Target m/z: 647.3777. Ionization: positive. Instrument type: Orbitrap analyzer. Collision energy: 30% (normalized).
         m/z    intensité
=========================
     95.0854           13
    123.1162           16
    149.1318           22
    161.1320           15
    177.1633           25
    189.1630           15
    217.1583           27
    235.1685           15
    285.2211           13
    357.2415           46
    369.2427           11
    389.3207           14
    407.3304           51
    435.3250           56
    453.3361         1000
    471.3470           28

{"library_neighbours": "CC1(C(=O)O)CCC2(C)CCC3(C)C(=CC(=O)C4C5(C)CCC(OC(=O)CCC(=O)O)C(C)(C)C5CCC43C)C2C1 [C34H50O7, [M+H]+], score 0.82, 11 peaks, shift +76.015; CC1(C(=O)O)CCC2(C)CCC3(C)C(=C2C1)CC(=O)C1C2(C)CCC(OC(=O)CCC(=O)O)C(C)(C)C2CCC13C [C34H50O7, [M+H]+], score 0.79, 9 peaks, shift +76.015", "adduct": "[M+H]+", "neutral_mass": "646.3717", "candidate_formulas": "C38H51FN4O2S (-1.9 ppm), C36H54O10 (-2.0 ppm), C25H57Cl2N10O3P (-4.0 ppm); 204 CHNOPSFCl formulas within 5 ppm", "formula": "C36H54O10", "class": "Prenol lipids", "groups": "carboxylic acid; ketone; alcohol; glycoside", "smiles": "CC1(C(=O)O)CCC2(C)CCC3(C)C(=CC(=O)C4C5(C)CCC(OC6OC(C(=O)O)C(O)C(O)C6O)C(C)(C)C5CCC43C)C2C1", "name": "Monoglucuronylglycyrrhetinic acid", "main_family": "Fabaceae"}
